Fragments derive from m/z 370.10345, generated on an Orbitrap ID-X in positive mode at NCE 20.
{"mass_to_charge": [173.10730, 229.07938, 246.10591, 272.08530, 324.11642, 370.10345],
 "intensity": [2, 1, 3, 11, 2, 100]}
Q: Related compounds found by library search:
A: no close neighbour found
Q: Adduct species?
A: [M+H]+
Q: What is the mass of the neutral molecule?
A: 369.0970
Q: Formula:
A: C19H19N3OS2
Q: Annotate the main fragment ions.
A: 272.08530 C14H14N3OS+, 246.10591 C13H16N3S+
Q: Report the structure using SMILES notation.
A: Cc1cccc(-n2nc3c(c2NC(=O)Cc2cccs2)CSC3)c1C
